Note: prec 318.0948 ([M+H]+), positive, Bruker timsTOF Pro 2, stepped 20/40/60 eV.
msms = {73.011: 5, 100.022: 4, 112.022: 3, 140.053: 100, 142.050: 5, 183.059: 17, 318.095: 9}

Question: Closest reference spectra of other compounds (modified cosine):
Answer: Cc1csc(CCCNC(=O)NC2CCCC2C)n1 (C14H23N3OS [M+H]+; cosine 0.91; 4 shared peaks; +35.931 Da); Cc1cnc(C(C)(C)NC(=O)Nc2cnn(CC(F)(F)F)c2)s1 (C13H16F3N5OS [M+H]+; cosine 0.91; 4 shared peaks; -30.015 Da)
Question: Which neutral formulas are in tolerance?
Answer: C12H19N3O3S2 (+2.3 ppm), C11H15F4NO5 (-3.5 ppm), C11H21ClFNO4S (+3.6 ppm), C12H12ClN9 (-9.1 ppm); 56 CHNOPSFCl formulas within 10 ppm
Question: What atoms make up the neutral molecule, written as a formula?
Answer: C12H19N3O3S2
Question: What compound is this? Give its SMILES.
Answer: Cc1csc(C(C)(C)NC(=O)N2CCS(=O)(=O)CC2)n1
Question: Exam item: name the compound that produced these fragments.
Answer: N-[2-(4-methyl-1,3-thiazol-2-yl)propan-2-yl]-1,1-dioxo-1lambda6-thiomorpholine-4-carboxamide
